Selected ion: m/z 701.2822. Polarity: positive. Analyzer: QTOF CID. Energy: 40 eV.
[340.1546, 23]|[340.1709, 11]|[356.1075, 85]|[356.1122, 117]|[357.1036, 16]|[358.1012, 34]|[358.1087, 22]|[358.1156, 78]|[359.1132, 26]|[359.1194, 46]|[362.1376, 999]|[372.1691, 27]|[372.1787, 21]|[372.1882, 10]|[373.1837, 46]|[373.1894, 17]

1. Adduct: [2M+Na]+
2. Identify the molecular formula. C20H21NO4
